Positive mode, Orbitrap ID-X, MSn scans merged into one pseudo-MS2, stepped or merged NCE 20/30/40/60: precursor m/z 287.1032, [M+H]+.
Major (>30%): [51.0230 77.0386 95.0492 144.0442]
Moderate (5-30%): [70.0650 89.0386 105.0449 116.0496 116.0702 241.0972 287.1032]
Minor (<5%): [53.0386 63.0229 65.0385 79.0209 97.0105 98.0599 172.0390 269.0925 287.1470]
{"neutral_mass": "286.0954", "precursor_ion": "C15H15N2O4+", "fragments": "144.0442 C9H6NO+, 116.0702 C5H10NO2+, 116.0496 C8H6N+, 77.0386 C6H5+, 51.0230 C4H3+", "diagnostic_ions": "77.0386 = phenyl, 70.0650 = pyrrolinium (proline/pyrrolidine immonium)", "formula": "C15H14N2O4", "rdbe": "10", "groups": "carboxylic acid; amide; benzene ring; pyrrolidine", "smiles": "c1cccc(-c2cc(C(=O)N3CCC(C(=O)O)C3)on2)c1"}
